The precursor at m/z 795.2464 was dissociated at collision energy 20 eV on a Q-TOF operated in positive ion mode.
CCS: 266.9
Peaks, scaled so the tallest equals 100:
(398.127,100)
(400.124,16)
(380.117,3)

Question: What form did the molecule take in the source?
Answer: [2M+H]+
Question: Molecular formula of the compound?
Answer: C21H20ClN3O3
